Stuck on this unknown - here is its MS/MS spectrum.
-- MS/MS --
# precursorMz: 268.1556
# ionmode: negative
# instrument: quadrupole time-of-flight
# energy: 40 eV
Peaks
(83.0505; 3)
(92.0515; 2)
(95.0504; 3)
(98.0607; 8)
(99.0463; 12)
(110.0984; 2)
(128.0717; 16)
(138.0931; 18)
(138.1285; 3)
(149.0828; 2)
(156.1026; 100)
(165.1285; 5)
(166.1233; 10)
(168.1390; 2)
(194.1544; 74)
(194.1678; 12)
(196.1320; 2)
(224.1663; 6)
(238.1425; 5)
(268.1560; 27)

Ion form [M-H]-; neutral M computed as 268.1556 + 1.0073 = 269.1629.
Even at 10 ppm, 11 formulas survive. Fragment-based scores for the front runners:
C14H23NO4 +0.6 ppm, 100%
C8H24N5O3P +4.5 ppm, 90%
C7H20FN7O3 +6.4 ppm, 96%
C12H20FN5O -8.6 ppm, 88%
Peak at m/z 138.1285: consistent with C9H16N- from C14H23NO4, impossible for C7H20FN7O3.
Preferred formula C14H23NO4 -- +0.6 ppm, RDBE 4, strongest fragment support.
Explained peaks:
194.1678 C13H22O-, loss of CNO3
194.1544 C12H20NO-, loss of C2H2O3
166.1233 C10H16NO-, loss of C4H6O3
156.1026 C8H14NO2-, loss of C6H8O2
138.0931 C8H12NO-, loss of C6H10O3
128.0717 C6H10NO2-, loss of C8H12O2
99.0463 C5H7O2-, loss of C9H15NO2
Fragments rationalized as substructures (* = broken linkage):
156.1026 *N1CCCC(CCC(=O)O)C1
128.0717 *N(*)C(=O)C1CCCOC1
This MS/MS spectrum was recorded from O=C(O)CCC1CCCN(C(=O)C2CCCOC2)C1, which has the formula C14H23NO4.
